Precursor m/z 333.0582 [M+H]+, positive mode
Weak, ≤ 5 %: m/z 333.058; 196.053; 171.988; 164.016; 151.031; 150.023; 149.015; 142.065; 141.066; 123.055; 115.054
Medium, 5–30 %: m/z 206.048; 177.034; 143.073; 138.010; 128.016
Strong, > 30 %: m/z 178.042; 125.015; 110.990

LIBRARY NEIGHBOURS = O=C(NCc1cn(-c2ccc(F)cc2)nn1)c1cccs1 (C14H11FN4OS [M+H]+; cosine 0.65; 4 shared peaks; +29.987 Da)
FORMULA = C15H13ClN4OS
FRAGMENTS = 206.048 C10H9ClN3+; 128.016 C5H6NOS+; 125.015 C7H6Cl+; 110.990 C5H3OS+
SMILES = O=C(NCc1cn(Cc2ccccc2Cl)nn1)c1cccs1
INSTRUMENT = Orbitrap ID-X
COLLISION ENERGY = NCE 30%
